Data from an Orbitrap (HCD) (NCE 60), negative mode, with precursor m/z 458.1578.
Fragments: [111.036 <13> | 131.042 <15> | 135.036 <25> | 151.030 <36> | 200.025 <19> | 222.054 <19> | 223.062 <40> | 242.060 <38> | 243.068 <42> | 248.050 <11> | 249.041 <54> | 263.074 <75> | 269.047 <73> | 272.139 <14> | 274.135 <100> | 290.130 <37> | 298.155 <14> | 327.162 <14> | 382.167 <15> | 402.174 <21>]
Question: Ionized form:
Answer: [M+Cl]-
Question: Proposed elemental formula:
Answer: C20H24F3N5O2
Question: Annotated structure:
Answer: CC1CCCCN1CC(=O)Nc1ccc(F)c(NC(=O)c2cnn(C)c2C(F)F)c1
